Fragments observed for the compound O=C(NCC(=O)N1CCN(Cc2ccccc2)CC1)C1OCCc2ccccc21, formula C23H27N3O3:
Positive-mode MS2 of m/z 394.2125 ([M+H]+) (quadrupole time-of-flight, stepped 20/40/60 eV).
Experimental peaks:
{133.0656, 100};
{394.2131, 80};
{177.1395, 49};
{91.0555, 20};
{105.0709, 14};
{115.0554, 5};
{218.0821, 3};
{103.0551, 3};
{79.0556, 3};
{77.0400, 2}
CCS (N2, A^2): 190.3
